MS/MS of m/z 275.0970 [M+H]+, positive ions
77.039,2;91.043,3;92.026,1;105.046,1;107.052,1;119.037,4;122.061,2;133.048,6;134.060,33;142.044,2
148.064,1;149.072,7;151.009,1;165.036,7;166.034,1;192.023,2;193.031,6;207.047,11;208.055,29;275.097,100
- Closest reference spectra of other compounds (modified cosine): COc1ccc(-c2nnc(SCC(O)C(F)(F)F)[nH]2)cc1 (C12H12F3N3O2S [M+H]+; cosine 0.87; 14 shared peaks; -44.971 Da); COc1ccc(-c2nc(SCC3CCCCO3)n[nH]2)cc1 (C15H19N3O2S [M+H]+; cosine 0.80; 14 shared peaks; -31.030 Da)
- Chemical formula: C13H14N4OS
- Which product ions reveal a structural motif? 77.039 = phenyl
- Resolved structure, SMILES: COc1ccc(-c2nnc(SCCCC#N)[nH]2)cc1
- Instrument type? Bruker timsTOF Pro 2
- Energy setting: 20/40/60 eV combined
